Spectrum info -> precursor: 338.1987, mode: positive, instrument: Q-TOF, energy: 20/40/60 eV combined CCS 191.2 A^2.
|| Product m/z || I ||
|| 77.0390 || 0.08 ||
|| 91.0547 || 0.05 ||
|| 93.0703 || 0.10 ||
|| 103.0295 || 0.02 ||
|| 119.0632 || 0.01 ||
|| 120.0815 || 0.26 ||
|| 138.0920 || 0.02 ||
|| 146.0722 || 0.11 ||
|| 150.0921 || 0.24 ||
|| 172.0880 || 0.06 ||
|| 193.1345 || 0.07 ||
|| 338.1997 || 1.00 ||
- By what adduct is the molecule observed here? [M+H]+
- Molecular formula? C19H23N5O
- Note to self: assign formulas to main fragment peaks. 193.1345 C11H17N2O+, 172.0880 C10H10N3+, 150.0921 C9H12NO+, 146.0722 C8H8N3+, 120.0815 C8H10N+, 91.0547 C7H7+
- Give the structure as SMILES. COc1c(C)cnc(CN2CCN(c3ccc(C#N)cn3)CC2)c1C
